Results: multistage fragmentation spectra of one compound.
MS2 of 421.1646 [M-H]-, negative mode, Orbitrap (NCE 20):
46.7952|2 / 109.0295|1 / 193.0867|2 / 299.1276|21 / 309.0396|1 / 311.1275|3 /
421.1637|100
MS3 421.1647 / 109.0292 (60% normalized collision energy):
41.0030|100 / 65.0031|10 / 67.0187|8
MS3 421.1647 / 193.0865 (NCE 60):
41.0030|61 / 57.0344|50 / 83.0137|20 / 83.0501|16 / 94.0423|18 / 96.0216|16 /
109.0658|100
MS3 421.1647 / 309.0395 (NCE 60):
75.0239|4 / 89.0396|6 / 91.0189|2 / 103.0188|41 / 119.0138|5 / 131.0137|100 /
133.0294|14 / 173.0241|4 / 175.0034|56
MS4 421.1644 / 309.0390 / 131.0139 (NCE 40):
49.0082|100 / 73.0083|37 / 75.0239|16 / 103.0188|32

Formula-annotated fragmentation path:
C25H25O6-, minus C19H20O4 gives C6H5O2-
C25H25O6-, minus C8H16 gives C17H9O6-
1. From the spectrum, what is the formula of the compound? C25H26O6
2. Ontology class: Flavonoids / Flavones
3. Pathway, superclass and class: Shikimates and Phenylpropanoids > Flavonoids
4. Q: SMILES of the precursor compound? CC(C)=CCc1c(-c2ccc(O)cc2O)oc2c(CC=C(C)C)c(O)cc(O)c2c1=O
5. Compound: Mulberrin
6. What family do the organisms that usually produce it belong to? Moraceae
